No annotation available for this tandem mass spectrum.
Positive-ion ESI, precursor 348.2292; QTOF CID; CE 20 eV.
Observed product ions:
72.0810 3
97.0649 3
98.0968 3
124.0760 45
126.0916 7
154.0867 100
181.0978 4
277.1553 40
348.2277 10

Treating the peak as [M+H]+ leaves a neutral of 348.2292 - 1.0073 = 347.2219 Da.
Candidates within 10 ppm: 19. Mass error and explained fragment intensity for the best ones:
C19H29N3O3 +3.0 ppm, 100%
C13H30N7O2P +5.9 ppm, 80%
C12H26FN9O2 +7.4 ppm, 80%
Best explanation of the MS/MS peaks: C19H29N3O3 (+3.0 ppm, RDBE 7).
Fragment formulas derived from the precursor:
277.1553 C15H21N2O3+, loss of pyrrolidine (C4H9N)
181.0978 C9H13N2O2+, loss of C10H17NO
154.0867 C8H12NO2+, loss of C11H18N2O
126.0916 C7H12NO+, loss of C12H18N2O2
124.0760 C7H10NO+, loss of C12H20N2O2
Substructures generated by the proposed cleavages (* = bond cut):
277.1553 *C(CNC(=O)CNC(=O)C1CCCC1)c1ccc(C)o1
181.0978 *CNC(=O)CNC(=O)C1CCCC1
154.0867 *C(=O)CNC(=O)C1CCCC1
126.0916 *CNC(=O)C1CCCC1
We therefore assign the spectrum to Cc1ccc(C(CNC(=O)CNC(=O)C2CCCC2)N2CCCC2)o1, a compound of formula C19H29N3O3.
